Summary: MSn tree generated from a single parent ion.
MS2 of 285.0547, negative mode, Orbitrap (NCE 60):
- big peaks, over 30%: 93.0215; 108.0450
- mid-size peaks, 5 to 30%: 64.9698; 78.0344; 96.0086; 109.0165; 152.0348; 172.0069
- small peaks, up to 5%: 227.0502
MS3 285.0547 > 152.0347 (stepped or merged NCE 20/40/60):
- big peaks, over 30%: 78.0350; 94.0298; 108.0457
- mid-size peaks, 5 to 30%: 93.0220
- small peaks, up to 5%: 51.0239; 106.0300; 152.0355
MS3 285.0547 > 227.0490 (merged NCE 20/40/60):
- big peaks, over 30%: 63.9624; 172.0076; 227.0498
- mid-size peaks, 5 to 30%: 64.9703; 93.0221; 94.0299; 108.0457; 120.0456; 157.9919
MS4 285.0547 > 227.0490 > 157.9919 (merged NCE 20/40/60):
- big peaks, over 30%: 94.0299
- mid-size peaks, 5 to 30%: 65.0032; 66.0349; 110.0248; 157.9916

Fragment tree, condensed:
C11H13N2O5S- -(C2H2O2)-> C9H11N2O3S- -(C4H7N)-> C5H4NO3S-
adduct: [M-H]-
formula: C11H14N2O5S
smiles: C=CCN(CC(=O)O)S(=O)(=O)c1cncc(OC)c1
